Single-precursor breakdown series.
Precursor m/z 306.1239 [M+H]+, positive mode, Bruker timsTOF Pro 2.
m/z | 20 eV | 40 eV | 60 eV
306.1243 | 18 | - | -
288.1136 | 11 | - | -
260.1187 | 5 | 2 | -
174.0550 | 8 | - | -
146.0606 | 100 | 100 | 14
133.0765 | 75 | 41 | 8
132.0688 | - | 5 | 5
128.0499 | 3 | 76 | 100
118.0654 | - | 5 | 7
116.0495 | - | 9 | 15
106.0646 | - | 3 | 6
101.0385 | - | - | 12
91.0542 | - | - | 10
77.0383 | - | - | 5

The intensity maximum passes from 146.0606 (C9H8NO+) at low energy to 128.0499 (C9H6N+) at high energy.
Formula: C18H15N3O2
Smiles: O=C1CC(C(=O)Nc2ccc3[nH]ccc3c2)c2ccccc2N1
